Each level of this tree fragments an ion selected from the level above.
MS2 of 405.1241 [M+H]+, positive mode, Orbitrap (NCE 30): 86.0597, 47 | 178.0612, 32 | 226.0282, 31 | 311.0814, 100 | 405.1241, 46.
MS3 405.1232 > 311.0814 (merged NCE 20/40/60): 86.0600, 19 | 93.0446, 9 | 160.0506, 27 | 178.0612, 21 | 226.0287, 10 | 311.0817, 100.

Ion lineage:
C18H21N4O5S+ -(C6H6O)-> C12H15N4O4S+
Question: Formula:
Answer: C18H20N4O5S
Question: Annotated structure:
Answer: O=c1n(CCOc2ccccc2)nc2ccc(S(=O)(=O)N3CCOCC3)cn12
